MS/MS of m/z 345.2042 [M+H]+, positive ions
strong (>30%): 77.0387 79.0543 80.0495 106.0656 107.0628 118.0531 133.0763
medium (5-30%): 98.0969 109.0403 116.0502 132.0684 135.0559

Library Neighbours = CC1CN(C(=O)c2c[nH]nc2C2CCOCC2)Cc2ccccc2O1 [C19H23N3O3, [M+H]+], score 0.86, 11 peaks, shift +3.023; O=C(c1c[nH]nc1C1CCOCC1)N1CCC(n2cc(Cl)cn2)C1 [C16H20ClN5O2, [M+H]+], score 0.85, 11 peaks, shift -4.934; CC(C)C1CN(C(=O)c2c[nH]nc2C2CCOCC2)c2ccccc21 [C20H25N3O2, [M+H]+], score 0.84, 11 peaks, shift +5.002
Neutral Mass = 344.1961
Candidate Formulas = C9H26ClFN10O (+1.6 ppm), C17H24N6O2 (+2.5 ppm), C17H32N2OS2 (+3.8 ppm); 38 CHNOPSFCl formulas within 10 ppm
Formula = C17H24N6O2
Fragments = 133.0763 C8H9N2+, 118.0531 C7H6N2+, 116.0502 C8H6N+, 106.0656 C7H8N+, 98.0969 C6H12N+, 80.0495 C5H6N+, 79.0543 C6H7+, 77.0387 C6H5+
Smiles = O=C(c1c[nH]nc1C1CCOCC1)N1CCCC(Cn2ccnn2)C1
Instrument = Bruker timsTOF Pro 2
Collision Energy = 60 eV
Ccs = 173.6
